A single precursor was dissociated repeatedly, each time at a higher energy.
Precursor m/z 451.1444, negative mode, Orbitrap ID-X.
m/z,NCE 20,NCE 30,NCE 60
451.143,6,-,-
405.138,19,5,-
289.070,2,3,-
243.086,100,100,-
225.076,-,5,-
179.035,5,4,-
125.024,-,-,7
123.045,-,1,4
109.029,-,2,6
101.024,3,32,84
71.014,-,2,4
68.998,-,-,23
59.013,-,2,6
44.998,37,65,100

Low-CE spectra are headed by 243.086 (C11H15O6-); high-CE spectra are headed by 44.998 (CHO2-).
Q: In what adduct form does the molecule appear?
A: [M+HCOO]-
Q: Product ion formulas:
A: 405.138 C17H25O11-; 243.086 C11H15O6-; 101.024 C4H5O3-; 68.998 C3HO2-; 44.998 CHO2-
Q: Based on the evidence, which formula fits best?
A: C17H26O11
Q: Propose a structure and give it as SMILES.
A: COC(=O)C1=COC(OC2OC(CO)C(O)C(O)C2O)C2C1C(O)CC2(C)O
Q: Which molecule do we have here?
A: Shanzhiside methyl ester
